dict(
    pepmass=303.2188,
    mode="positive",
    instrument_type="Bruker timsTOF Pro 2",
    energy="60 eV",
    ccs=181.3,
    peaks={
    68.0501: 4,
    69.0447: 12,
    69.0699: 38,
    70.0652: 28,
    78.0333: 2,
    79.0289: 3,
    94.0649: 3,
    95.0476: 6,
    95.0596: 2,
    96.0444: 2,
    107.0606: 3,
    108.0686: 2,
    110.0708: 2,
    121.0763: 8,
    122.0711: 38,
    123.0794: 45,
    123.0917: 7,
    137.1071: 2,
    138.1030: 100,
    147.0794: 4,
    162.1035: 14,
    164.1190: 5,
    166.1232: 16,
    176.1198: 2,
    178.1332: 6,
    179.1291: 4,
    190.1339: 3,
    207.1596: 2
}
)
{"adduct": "[M+H]+", "formula": "C17H26N4O", "precursor_ion": "C17H27N4O+", "groups": "amide; pyrrolidine; pyrimidine", "smiles": "CC(C)c1nccc(NC2CCN(C(=O)C3CCCC3)C2)n1", "name": "N-(1-cyclopentanecarbonylpyrrolidin-3-yl)-2-(propan-2-yl)pyrimidin-4-amine"}
